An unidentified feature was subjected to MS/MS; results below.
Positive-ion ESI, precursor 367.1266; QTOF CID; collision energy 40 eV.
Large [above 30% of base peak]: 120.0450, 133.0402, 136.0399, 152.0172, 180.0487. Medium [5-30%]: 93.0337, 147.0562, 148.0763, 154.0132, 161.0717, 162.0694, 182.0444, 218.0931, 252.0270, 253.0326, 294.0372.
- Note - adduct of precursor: [M+H]+
- Monoisotopic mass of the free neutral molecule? 366.1184
- Molecular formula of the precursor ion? C16H23N4O2S2+
- Which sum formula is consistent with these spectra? C16H22N4O2S2
- Write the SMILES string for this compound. CCOc1ccccc1Nc1nnc(SCC(=O)NC(C)(C)C)s1
- Name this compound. N-tert-butyl-2-({5-[(2-ethoxyphenyl)amino]-1,3,4-thiadiazol-2-yl}sulfanyl)acetamide
